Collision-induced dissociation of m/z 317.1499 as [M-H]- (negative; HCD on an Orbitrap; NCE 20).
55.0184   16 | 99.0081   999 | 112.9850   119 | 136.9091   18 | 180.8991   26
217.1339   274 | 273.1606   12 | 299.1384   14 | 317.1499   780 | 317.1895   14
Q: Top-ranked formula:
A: C17H22N2O4
Q: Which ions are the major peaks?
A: 217.1339 C13H17N2O-; 99.0081 C4H3O3-
Q: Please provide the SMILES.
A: c1ccc(NC(=O)CCC(=O)O)c(C(=O)N2CCCCCC2)c1
Q: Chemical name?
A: 4-[2-(1-azepanylcarbonyl)anilino]-4-oxobutanoic acid
